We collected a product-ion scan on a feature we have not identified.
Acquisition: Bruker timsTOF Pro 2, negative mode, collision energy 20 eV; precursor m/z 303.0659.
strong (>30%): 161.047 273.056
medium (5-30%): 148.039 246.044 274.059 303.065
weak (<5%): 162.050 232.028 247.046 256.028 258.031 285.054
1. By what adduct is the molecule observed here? [M-H]-
2. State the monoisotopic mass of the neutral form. 304.0727
3. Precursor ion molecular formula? C14H12ClN4O2-
4. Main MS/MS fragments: 273.056 C13H10ClN4O-, 161.047 C7H5N4O-
5. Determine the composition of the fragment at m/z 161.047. C7H5N4O-
6. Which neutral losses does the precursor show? CH2O (formaldehyde) to 273.056
7. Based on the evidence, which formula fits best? C14H13ClN4O2
8. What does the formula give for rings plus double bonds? 10
9. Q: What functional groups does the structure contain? alcohol; benzene ring; pyrimidine; aryl chloride
10. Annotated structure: Cc1noc2ncnc(NC(CO)c3cccc(Cl)c3)c12
